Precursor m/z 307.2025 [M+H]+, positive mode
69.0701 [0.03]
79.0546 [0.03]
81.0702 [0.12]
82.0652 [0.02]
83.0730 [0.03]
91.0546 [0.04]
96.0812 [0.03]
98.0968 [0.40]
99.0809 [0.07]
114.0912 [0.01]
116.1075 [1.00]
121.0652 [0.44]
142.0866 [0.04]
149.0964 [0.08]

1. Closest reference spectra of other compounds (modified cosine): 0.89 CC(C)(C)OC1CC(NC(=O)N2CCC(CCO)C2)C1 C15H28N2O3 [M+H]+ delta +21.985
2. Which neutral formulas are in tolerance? C17H26N2O3 (+2.9 ppm), C15H28F2N2S (+3.6 ppm), C15H23FN6 (-5.2 ppm); 14 CHNOPSFCl formulas within 10 ppm
3. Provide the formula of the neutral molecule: C17H26N2O3
4. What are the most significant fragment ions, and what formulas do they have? 121.0652 C8H9O+; 116.1075 C6H14NO+; 98.0968 C6H12N+
5. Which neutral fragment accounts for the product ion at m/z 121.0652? C9H18N2O2
6. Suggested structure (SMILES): COc1cccc(CC(C)NC(=O)N2CCC(C)C2CO)c1
7. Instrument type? Bruker timsTOF Pro 2
8. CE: 40 eV
9. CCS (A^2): 166.6
